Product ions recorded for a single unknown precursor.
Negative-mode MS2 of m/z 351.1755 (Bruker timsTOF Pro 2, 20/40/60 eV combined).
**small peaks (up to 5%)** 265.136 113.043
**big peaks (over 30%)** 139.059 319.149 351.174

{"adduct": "[M-H]-", "formula": "C18H28N2O3S", "smiles": "c1cc(C(=O)NC2CCN(C(=O)CCOC)CC2)sc1C(C)(C)C", "name": "5-tert-butyl-N-[1-(3-methoxypropanoyl)piperidin-4-yl]thiophene-2-carboxamide"}
